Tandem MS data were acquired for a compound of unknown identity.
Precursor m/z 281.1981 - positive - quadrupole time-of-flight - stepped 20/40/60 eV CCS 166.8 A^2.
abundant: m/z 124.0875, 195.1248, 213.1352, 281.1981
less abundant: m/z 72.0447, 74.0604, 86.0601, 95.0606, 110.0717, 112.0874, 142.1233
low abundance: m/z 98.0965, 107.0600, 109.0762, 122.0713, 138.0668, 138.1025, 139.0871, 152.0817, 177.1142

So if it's [M+H]+, the molecule itself is 281.1981 - 1.0073 = 280.1908 Da.
At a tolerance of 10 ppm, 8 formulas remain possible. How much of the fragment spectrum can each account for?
C12H29N2O3P -2.7 ppm, 40%
C14H24N4O2 +3.2 ppm, 100%
C9H25ClN8 +6.3 ppm, 38%
C13H28O6 +8.0 ppm, 23%
Formula C14H24N4O2 matches the most product ion signal (+3.2 ppm, 5 rings plus double bonds).
Key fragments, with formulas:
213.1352 C9H17N4O2+, loss of C5H8
195.1248 C9H15N4O+, loss of C5H10O
142.1233 C8H16NO+, loss of C6H9N3O
124.0875 C6H10N3+, loss of C8H15NO2
112.0874 C5H10N3+, loss of C9H15NO2
110.0717 C5H8N3+, loss of C9H17NO2
95.0606 C5H7N2+, loss of C9H18N2O2
74.0604 C3H8NO+, loss of C11H17N3O
72.0447 C3H6NO+, loss of C11H19N3O
Which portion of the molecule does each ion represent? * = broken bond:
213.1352 *OCCN(*)CC(=O)Nc1c(C)n[nH]c1C
195.1248 *CCN(*)CC(=O)Nc1c(C)n[nH]c1C
142.1233 *CN1CCOCC1(C)CC
112.0874 *Nc1c(C)n[nH]c1C
ID: CCC1(C)COCCN1CC(=O)Nc1c(C)n[nH]c1C  FORMULA: C14H24N4O2
